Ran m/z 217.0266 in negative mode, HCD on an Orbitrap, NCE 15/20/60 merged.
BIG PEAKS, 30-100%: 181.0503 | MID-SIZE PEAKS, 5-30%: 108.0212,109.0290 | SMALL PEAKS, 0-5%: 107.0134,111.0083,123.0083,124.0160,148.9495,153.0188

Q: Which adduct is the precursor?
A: [M+Cl]-
Q: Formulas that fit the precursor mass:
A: C7H12F2OS (-2.7 ppm), C10H11FS (+3.6 ppm), C9H10O4 (-3.9 ppm); 4 CHNOPSFCl formulas within 5 ppm
Q: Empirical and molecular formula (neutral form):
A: C9H10O4
Q: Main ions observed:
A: 181.0503 C9H9O4-; 109.0290 C6H5O2-; 108.0212 C6H4O2-
Q: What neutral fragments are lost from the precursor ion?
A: ClH (hydrogen chloride) to 181.0503
Q: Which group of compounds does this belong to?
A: Benzene and substituted derivatives / Benzoic acids and derivatives
Q: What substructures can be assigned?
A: ester, phenol, benzene ring
Q: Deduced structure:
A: O=C(OCC)c1ccc(O)c(O)c1
Q: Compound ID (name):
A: Ethyl 3,4-dihydroxybenzoate
